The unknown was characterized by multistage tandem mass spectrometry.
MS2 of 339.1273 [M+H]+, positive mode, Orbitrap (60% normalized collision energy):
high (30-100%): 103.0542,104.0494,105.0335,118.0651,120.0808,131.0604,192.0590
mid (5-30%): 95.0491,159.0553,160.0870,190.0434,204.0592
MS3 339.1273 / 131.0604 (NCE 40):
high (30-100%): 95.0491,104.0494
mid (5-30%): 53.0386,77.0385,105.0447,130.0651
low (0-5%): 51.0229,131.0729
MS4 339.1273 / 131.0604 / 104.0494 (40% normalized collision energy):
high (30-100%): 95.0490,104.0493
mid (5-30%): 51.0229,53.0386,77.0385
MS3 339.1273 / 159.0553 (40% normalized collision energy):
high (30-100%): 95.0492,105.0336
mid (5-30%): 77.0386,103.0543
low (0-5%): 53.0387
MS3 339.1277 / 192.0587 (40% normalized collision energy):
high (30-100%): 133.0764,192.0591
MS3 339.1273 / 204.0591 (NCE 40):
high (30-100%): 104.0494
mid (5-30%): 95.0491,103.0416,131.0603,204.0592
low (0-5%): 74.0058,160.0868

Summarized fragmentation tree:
C18H19N4OS+, minus C9H9NO gives C9H10N3S+
C18H19N4OS+, minus C8H9NO gives C10H10N3S+
formula: C18H18N4OS
smiles: Cc1ccc(NC(=O)CSc2nnc(-c3ccccc3)n2C)cc1
